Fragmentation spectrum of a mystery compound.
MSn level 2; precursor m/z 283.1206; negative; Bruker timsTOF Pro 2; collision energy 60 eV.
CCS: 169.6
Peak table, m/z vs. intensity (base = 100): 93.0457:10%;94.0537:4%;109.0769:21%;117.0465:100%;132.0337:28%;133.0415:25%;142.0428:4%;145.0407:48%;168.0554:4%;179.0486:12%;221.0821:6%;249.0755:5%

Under [M-H]-, neutral M equals 283.1206 + 1.0073 = 284.1279 Da.
Considering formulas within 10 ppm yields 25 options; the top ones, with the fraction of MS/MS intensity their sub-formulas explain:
C15H16N4O2 +1.9 ppm, 98%
C12H17FN4O3 -2.1 ppm, 92%
C10H17ClN8 +4.9 ppm, 95%
C8H13FN10O +7.4 ppm, 98%
Equal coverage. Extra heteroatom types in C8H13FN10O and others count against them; C15H16N4O2 stands (+1.9 ppm, RDBE 10).
So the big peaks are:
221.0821 C13H9N4-, loss of C2H6O2
145.0407 C8H5N2O-, loss of C7H10N2O
133.0415 C7H5N2O-, loss of C8H10N2O
132.0337 C7H4N2O-, loss of C8H11N2O
117.0465 C7H5N2-, loss of C8H10N2O2
109.0769 C6H9N2-, loss of C9H6N2O2
93.0457 C5H5N2-, loss of C10H10N2O2
It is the C15H16N4O2 compound drawn as CC(C)c1cc(C(=O)N2CC(=O)Nc3ccccc32)n[nH]1.
